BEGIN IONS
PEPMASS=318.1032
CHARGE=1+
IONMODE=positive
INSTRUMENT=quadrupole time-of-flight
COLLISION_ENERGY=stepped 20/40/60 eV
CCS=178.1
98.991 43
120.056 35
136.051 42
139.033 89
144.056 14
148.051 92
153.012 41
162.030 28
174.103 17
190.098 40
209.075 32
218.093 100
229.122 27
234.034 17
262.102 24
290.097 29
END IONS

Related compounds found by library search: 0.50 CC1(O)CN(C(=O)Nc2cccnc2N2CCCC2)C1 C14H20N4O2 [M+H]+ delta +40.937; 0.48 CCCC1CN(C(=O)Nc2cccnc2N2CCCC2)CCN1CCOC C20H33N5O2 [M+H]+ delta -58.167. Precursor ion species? [M+H]+. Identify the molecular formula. C14H15N5O2S. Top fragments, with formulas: 218.093 C11H12N3O2+; 190.098 C10H12N3O+; 174.103 C10H12N3+; 162.030 C7H4N3O2+; 148.051 C7H6N3O+; 144.056 C8H6N3+; 136.051 C6H6N3O+; 120.056 C6H6N3+. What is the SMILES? Cc1nnsc1C(=O)N1CC(C)(C)C(=O)Nc2ccncc21.
